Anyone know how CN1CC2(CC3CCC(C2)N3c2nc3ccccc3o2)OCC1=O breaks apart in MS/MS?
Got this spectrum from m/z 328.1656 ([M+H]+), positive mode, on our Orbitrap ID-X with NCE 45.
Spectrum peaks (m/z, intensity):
(91.054 9) C7H7+,(105.069 26) C8H9+,(126.054 11) C6H8NO2+,(135.055 36) C7H7N2O+,(135.080 7) C9H11O+,(136.111 12) C9H14N+,(147.055 7) C8H7N2O+,(185.072 4),(194.117 16) C11H16NO2+,(197.071 5) C12H9N2O+,(201.102 22) C12H13N2O+,(212.081 16),(230.092 29),(239.118 19) C15H15N2O+,(257.129 4) C15H17N2O2+,(258.123 10) C14H16N3O2+,(297.122 9) C17H17N2O3+,(328.165 100) C18H22N3O3+
